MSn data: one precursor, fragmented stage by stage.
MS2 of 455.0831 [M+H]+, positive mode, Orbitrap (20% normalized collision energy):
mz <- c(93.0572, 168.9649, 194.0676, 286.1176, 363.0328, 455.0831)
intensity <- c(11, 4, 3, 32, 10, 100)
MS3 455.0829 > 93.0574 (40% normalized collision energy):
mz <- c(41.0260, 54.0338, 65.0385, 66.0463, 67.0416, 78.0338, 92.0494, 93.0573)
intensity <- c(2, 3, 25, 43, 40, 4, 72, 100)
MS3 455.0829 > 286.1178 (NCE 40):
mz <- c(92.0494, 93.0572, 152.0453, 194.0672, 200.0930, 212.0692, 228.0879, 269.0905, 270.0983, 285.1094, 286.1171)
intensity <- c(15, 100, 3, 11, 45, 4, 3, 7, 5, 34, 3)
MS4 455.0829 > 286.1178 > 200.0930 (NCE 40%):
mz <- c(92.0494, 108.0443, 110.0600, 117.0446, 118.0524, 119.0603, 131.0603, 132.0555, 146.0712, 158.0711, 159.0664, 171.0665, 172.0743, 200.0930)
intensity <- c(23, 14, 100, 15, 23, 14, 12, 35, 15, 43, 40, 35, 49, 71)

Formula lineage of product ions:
C20H20BrN6O2+ -(C14H13BrN5O2)-> C6H7N+
C20H20BrN6O2+ -(C7H6Br)-> C13H14N6O2+
Question: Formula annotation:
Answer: C20H19BrN6O2
Question: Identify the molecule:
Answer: 7-[(3-bromophenyl)methyl]-1,3-dimethyl-8-(3-pyridinylmethylamino)purine-2,6-dione
Question: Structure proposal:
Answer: Cn1c(=O)c2c(nc(NCc3cccnc3)n2Cc2cccc(Br)c2)n(C)c1=O
